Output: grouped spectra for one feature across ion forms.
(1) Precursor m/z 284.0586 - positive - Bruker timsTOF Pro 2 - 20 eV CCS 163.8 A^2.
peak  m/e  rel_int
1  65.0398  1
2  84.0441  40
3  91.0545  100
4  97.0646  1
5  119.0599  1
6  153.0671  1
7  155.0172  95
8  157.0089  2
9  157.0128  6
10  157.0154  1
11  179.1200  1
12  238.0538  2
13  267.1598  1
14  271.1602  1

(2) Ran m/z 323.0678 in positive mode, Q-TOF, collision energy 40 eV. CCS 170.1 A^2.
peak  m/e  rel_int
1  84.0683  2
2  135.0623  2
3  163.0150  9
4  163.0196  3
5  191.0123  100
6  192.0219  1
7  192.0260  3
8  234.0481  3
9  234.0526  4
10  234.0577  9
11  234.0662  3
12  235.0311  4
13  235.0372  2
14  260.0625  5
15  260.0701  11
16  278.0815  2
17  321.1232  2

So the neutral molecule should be 300.0779 from 284.0586 as [M+H-NH3]+, 300.0786 from 323.0678 as [M+Na]+.
Formula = C12H16N2O5S
Fragments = from the [M+H-NH3]+ precursor, 155.0172 C7H7O2S+; 91.0545 C7H7+; 84.0441 C4H6NO+
Smiles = Cc1ccc(S(=O)(=O)NC(CCC(N)=O)C(=O)O)cc1
